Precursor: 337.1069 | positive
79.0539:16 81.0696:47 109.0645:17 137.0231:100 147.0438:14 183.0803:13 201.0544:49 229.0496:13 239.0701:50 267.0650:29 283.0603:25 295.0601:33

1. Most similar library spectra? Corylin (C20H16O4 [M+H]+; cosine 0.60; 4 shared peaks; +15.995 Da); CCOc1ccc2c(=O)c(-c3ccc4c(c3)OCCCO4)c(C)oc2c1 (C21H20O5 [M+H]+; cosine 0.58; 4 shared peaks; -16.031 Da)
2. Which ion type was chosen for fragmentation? [M+H]+
3. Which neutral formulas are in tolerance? C20H16O5 (-0.4 ppm), C12H24Cl2F2N2S (-2.7 ppm), C15H16F4O4 (+3.4 ppm), C13H13FN6O4 (+4.1 ppm), C8H19F2N4O6P (-4.2 ppm); 46 CHNOPSFCl formulas within 5 ppm
4. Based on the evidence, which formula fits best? C20H16O5
5. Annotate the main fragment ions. 295.0601 C17H11O5+; 267.0650 C16H11O4+; 147.0438 C9H7O2+
6. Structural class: Phenylpropanoids and polyketides > Isoflavonoids
7. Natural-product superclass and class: Shikimates and Phenylpropanoids; Isoflavonoids
8. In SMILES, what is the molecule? CC1(C)C=Cc2c(ccc(-c3coc4cc(O)ccc4c3=O)c2O)O1
9. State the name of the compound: Glabrone
10. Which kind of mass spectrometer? Orbitrap ID-X
11. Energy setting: NCE 60
